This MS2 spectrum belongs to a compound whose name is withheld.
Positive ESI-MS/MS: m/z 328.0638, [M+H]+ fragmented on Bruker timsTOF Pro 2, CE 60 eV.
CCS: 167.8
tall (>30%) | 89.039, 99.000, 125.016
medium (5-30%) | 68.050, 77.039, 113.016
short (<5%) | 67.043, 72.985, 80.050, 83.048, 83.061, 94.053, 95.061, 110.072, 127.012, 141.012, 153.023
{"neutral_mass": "327.0557", "fragments": "125.016 C7H6Cl+; 113.016 C6H6Cl+; 89.039 C7H5+; 77.039 C6H5+; 68.050 C4H6N+", "formula": "C12H14ClN5O2S", "groups": "sulfonamide, benzene ring, pyrrolidine, aryl chloride", "smiles": "c1cc(S(=O)(=O)N2CCC(c3nn[nH]n3)C2)c(Cl)cc1C"}
